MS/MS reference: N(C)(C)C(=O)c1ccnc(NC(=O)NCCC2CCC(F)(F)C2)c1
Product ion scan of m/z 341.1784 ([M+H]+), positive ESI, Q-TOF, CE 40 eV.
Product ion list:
# +++ (30-100%)
192.0775 [C9H10N3O2+]	166.0984
# ++ (5-30%)
149.0718	148.0877	113.0767 [C7H10F+]
# + (0-5%)
131.0613	130.1036 [C7H13FN+]	123.0562
Collision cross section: 185.1
